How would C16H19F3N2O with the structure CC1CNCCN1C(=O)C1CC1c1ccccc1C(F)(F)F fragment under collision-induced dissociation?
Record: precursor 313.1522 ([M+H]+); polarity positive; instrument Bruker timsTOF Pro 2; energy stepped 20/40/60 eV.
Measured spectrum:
- MEDIUM (5 to 30%): 115.055; 116.062; 127.054; 164.044; 173.041; 185.058; 256.096; 293.146
- STRONG (over 30%): 101.108; 144.058; 145.047; 165.051; 193.047; 195.043; 213.053; 313.153
CCS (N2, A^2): 170.2
